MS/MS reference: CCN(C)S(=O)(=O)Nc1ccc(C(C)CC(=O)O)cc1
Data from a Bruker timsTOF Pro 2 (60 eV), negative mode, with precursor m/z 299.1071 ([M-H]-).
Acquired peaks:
Large (above 30% of base peak): m/z 132.0816 [C9H10N-]
Medium (5-30%): m/z 91.0432 [C6H5N-], 92.0508 [C6H6N-], 116.0497 [C8H6N-], 117.0579
Small (below 5%): m/z 63.9630 [O2S-], 118.0657 [C8H8N-]
Collision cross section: 171.6
